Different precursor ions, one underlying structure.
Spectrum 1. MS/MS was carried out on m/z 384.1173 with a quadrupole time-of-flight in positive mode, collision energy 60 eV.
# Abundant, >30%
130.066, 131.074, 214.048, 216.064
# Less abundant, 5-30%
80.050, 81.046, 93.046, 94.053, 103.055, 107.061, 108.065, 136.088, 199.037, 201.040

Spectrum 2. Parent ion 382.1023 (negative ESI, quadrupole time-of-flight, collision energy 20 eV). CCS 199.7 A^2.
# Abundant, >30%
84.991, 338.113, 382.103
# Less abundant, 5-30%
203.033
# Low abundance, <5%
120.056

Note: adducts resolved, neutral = 383.1100 from 384.1173 as [M+H]+, 383.1096 from 382.1023 as [M-H]-.
Formula	C17H16F3N3O4
Fragments	from the [M-H]- precursor, 338.113 C16H15F3N3O2-; 203.033 C9H6F3O2-; 84.991 CF3O-
Smiles	O=C(O)c1cnc(CN2CCOC(c3cccc(OC(F)(F)F)c3)C2)cn1
Name	5-({2-[3-(trifluoromethoxy)phenyl]morpholin-4-yl}methyl)pyrazine-2-carboxylic acid
